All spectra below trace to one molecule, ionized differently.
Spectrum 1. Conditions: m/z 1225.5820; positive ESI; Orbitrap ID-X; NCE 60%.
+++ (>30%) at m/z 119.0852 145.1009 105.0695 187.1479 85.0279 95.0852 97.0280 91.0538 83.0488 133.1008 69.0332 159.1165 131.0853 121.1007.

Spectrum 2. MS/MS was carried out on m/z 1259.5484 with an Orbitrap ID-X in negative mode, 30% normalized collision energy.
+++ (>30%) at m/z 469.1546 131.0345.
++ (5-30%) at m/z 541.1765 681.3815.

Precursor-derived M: 1224.5747 from 1225.5820 as [M+H]+; 1224.5790 from 1259.5484 as [M+Cl]-.
Question: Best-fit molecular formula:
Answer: C57H92O28
Question: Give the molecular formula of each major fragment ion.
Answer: from the [M+Cl]- precursor, 541.1765 C21H33O16-, 469.1546 C18H29O14-, 131.0345 C5H7O4-
Question: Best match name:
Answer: Platycodin D
Question: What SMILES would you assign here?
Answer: CC1OC(OC2C(OC(=O)C34CCC(C)(C)CC3C3=CCC5C6(C)CC(O)C(OC7OC(CO)C(O)C(O)C7O)C(CO)(CO)C6CCC5(C)C3(C)CC4O)OCC(O)C2O)C(O)C(O)C1OC1OCC(O)C(OC2OCC(O)(CO)C2O)C1O
